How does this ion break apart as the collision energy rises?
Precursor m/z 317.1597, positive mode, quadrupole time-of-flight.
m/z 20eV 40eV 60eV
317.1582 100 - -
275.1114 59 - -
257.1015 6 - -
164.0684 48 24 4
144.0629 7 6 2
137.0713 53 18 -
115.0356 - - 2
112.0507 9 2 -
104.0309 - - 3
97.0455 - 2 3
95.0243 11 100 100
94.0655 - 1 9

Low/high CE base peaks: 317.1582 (C16H21N4O3+) / 95.0243 (C4H3N2O+).
Q: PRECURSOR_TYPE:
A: [M+H-CH3OH]+
Q: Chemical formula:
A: C17H24N4O4
Q: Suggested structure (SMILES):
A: CC(C)C(O)C(=O)N1CC(N2CC(c3nc(C4CC4)no3)CC2=O)C1
